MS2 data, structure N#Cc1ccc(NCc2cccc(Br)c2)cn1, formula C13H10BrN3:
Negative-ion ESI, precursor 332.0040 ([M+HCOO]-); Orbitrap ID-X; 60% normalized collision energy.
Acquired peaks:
MID (5 to 30%): 44.9977 / 103.0297
HIGH (over 30%): 78.9184
